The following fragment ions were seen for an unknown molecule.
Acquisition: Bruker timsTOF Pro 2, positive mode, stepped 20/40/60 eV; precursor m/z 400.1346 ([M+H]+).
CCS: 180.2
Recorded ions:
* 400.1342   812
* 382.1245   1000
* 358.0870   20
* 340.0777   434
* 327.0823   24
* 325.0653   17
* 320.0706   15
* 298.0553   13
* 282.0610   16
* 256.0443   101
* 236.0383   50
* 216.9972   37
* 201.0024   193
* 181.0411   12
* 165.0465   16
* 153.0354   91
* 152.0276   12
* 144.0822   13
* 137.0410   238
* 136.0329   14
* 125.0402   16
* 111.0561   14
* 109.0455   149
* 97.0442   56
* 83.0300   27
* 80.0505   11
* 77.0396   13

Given [M+H]+, one obtains M = 400.1346 - 1.0073 = 399.1273 Da.
10 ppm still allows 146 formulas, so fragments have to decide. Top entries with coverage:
C16H20F2N5O3P +0.4 ppm, 99%
C15H16F3N7O3 +1.6 ppm, 99%
C17H22FN3O5S +2.3 ppm, 100%
Fragment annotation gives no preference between C17H22FN3O5S and C15H16F3N7O3; C17H22FN3O5S is the formula (+2.3 ppm, RDBE 8).
Subformula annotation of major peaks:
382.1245 C17H21FN3O4S+, loss of water (H2O)
340.0777 C14H15FN3O4S+, loss of C3H8O
256.0443 C11H11FNO3S+, loss of C6H12N2O2
201.0024 C8H6FO3S+, loss of C9H17N3O2
153.0354 C8H6FO2+, loss of C9H17N3O3S
109.0455 C7H6F+, loss of C10H17N3O5S; fluorobenzyl
97.0442 C6H6F+, loss of C11H17N3O5S
Putative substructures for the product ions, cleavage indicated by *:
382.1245 *C(=O)c1cc(C)cc(S(=O)(=O)N2CCC3C(C2)NC(=O)N3C(C)C)c1F
340.0777 *C(=O)c1cc(C)cc(S(=O)(=O)N2CCC3C(C2)NC(=O)N3*)c1F
201.0024 *C(=O)c1cc(C)cc(S(*)(=O)=O)c1F
153.0354 *c1cc(C)cc(C(=O)O)c1F
Confirmed: Cc1cc(C(=O)O)c(F)c(S(=O)(=O)N2CCC3C(C2)NC(=O)N3C(C)C)c1 (C17H22FN3O5S).
Chiral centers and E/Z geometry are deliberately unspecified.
